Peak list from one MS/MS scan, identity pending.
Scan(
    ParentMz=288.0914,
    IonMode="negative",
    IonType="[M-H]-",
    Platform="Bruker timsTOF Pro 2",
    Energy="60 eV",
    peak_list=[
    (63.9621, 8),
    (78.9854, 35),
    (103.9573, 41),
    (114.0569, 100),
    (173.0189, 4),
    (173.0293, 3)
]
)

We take [M-H]-, so the intact neutral weighs 288.0914 + 1.0073 = 289.0987 Da.
Note: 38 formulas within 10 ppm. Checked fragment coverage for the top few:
C12H19NO5S +1.0 ppm, 98%
C10H21F2NO2S2 +1.7 ppm, 96%
C9H20FNO6S -3.0 ppm, 98%
C7H20ClN5O3S +3.9 ppm, 96%
C10H18F3NO3S +9.4 ppm, 96%
Tie-break: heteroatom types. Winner C12H19NO5S (+1.0 ppm, RDBE 4); runner-up C9H20FNO6S needs more element kinds.
MS2 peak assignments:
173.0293 C7H9O3S-, loss of C5H9NO2
114.0569 C5H8NO2-, loss of C7H10O3S
103.9573 C2O3S-, loss of C10H18NO2
78.9854 CH3O2S-, loss of C11H15NO3
63.9621 O2S-, loss of C12H18NO3
Candidate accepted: O=C(O)C1CCN(C(=O)CS(=O)(=O)C2CCCC2)C1, C12H19NO5S.
Similar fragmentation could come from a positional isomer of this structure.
